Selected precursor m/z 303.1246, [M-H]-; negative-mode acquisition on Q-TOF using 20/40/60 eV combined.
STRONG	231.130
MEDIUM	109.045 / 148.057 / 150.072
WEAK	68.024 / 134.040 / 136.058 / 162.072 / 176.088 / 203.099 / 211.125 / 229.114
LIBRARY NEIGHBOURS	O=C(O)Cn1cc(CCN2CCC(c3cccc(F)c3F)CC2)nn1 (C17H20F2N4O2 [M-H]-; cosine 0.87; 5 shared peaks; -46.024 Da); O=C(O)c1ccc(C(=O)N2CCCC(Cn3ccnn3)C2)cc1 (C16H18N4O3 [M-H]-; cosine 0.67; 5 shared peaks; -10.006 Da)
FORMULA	C15H17FN4O2
RDBE	9
SMILES	c1cc(C(C(=O)O)N2CCCC(n3ccnn3)C2)ccc1F
